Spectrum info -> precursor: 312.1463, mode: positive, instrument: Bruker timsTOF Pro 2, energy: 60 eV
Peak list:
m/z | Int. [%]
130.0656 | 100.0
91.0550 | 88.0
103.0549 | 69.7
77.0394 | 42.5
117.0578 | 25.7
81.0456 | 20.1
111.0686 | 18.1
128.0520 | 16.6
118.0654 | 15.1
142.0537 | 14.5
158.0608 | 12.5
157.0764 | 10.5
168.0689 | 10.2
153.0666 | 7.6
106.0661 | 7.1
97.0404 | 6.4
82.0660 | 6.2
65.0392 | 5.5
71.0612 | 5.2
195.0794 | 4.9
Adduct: [M+H]+
Formula: C16H17N5O2
Smiles: CCc1ncc(CNC(=O)c2cn(-c3ccccc3C)nn2)o1
